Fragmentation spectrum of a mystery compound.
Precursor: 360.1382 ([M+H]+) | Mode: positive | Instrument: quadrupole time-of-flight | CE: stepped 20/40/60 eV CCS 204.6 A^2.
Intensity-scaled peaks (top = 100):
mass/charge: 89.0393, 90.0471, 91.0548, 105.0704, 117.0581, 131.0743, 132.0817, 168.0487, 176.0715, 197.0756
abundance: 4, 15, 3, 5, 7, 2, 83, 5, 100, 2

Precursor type [M+H]+; M(neutral) = 360.1382 - 1.0073 = 359.1309 Da.
Accurate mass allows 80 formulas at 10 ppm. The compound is C18H21N3O3S (+1.6 ppm, 10 rings plus double bonds).
Proposed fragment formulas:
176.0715 C10H10NO2+, loss of C8H12N2OS
168.0487 C8H10NOS+, loss of C10H12N2O2
132.0817 C9H10N+, loss of C9H12N2O3S
117.0581 C8H7N+, loss of C10H15N2O3S
90.0471 C7H6+, loss of C11H16N3O3S
The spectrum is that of 2-(2-methylpropyl)-N-{[4-(2-oxo-1,3-oxazolidin-3-yl)phenyl]methyl}-1,3-thiazole-4-carboxamide, C18H21N3O3S, SMILES CC(C)Cc1nc(C(=O)NCc2ccc(N3CCOC3=O)cc2)cs1.
